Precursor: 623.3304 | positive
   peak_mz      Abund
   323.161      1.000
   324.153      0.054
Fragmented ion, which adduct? [2M+Na]+. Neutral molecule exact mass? 300.1699. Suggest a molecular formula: C15H20N6O. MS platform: Bruker timsTOF Pro 2. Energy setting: 20 eV. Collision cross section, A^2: 242.8.
